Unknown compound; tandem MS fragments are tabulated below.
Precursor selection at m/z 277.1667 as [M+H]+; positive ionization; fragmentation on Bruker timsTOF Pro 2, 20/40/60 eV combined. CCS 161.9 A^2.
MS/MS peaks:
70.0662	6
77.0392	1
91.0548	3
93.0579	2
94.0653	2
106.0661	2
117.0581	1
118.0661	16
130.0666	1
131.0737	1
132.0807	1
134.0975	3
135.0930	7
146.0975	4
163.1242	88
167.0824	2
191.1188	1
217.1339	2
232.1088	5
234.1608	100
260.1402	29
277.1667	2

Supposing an [M+H]+ ion, M works out to 277.1667 - 1.0073 = 276.1594 Da.
My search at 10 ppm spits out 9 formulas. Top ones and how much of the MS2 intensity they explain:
C11H21FN4O3 -1.3 ppm, 53%
C14H20N4O2 +2.9 ppm, 100%
C9H21ClN8 +6.0 ppm, 48%
C9H20F4N4O +7.6 ppm, 46%
The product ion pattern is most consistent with C14H20N4O2 (mass error +2.9 ppm, RDBE 7).
Peak-by-peak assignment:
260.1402 C14H18N3O2+, loss of ammonia (H3N)
234.1608 C13H20N3O+, loss of isocyanic acid (CHNO)
232.1088 C12H14N3O2+, loss of C2H7N
163.1242 C10H15N2+, loss of C4H6N2O2
146.0975 C10H12N+, loss of C4H9N3O2
135.0930 C8H11N2+, loss of C6H10N2O2
118.0661 C8H8N+, loss of C6H13N3O2
91.0548 C7H7+, loss of C7H14N4O2
70.0662 C4H8N+, loss of C10H13N3O2; pyrrolinium (proline/pyrrolidine immonium)
Candidate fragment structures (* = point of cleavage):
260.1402 *C(=O)NC(C)C(=O)N1CCC(Nc2ccccc2)C1
234.1608 *NC(C)C(=O)N1CCC(Nc2ccccc2)C1
163.1242 *N1CCC(Nc2ccccc2)C1
146.0975 *CCC(C*)Nc1ccccc1
Output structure CC(NC(N)=O)C(=O)N1CCC(Nc2ccccc2)C1, formula C14H20N4O2.
